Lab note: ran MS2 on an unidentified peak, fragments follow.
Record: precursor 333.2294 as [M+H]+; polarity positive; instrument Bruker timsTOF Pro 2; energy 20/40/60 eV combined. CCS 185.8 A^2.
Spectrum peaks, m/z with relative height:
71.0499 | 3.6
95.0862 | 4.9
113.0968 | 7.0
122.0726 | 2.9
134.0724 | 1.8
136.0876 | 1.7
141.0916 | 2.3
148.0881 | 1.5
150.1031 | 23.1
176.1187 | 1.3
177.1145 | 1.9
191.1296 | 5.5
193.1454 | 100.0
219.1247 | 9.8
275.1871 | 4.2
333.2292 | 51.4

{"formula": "C18H28N4O2", "smiles": "CCC1OCCCC1C(=O)N1CCN(c2cc(C3CC3)n[nH]2)CC1", "name": "1-(3-cyclopropyl-1H-pyrazol-5-yl)-4-(2-ethyloxane-3-carbonyl)piperazine"}
